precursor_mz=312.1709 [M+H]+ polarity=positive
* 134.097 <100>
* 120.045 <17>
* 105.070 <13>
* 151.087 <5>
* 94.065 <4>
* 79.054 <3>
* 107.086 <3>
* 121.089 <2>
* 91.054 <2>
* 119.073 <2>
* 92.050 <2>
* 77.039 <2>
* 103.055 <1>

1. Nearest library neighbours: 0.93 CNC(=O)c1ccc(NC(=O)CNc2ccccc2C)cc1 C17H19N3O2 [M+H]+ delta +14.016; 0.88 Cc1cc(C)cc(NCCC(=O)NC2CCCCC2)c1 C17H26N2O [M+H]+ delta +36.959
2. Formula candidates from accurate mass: C18H21N3O2 (+0.8 ppm), C11H21N9S (-1.4 ppm), C8H22FN9OS (-5.1 ppm); 25 CHNOPSFCl formulas within 10 ppm
3. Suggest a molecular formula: C18H21N3O2
4. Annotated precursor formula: C18H22N3O2+
5. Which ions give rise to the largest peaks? 134.097 C9H12N+; 120.045 C7H6NO+; 105.070 C8H9+
6. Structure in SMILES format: C(=O)(NC)c1ccc(NC(=O)CNc2cccc(C)c2C)cc1
7. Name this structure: 4-{2-[(2,3-dimethylphenyl)amino]acetamido}-N-methylbenzamide
8. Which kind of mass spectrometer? Bruker timsTOF Pro 2
9. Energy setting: 40 eV
10. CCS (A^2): 184.2
